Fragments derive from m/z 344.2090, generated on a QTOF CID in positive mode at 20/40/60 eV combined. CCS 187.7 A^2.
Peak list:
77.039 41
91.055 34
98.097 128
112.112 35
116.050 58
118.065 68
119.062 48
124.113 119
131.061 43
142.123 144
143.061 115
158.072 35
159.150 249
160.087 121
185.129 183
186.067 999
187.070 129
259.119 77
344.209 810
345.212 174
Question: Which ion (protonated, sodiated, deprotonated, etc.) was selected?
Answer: [M+H]+
Question: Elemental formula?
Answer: C18H25N5O2
Question: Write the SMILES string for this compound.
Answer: O=C(NCC(O)CN1CCCCC1)Nc1ccn(-c2ccccc2)n1
